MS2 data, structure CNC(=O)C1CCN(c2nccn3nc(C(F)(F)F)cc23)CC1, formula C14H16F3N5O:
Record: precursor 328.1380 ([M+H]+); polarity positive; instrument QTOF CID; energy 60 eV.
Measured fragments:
(80.0500, 5); (120.0563, 5); (141.0262, 6)
(146.0590, 6); (154.0215, 13); (159.0168, 6)
(161.0327, 6); (166.0217, 4); (168.0376, 19)
(172.0745, 5); (174.0280, 22); (186.0280, 15)
(187.0351, 12); (188.0431, 13); (195.0484, 11)
(215.0542, 100); (227.0540, 10); (239.0542, 6)
(240.0622, 4); (241.0701, 23)
